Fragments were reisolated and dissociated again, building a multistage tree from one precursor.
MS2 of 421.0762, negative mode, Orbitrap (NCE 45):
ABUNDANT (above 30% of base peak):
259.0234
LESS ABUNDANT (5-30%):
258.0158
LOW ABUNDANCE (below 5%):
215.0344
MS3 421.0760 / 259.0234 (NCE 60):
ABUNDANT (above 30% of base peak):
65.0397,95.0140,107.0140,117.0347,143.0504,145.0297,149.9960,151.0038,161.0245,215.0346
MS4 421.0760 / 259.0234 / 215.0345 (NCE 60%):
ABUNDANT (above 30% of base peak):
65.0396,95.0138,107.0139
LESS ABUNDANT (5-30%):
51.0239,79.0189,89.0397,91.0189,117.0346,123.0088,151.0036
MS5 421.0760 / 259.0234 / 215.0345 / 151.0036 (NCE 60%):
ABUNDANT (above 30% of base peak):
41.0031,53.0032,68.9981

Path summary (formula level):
C19H17O11-, minus C6H10O5 gives C13H7O6-, minus CO2 gives C12H7O4-
{"adduct": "[M-H]-", "formula": "C19H18O11", "class": "1-benzopyrans", "smiles": "O=c1c2c(O)cc(OC3OC(CO)C(O)C(O)C3O)cc2oc2c(O)ccc(O)c12"}
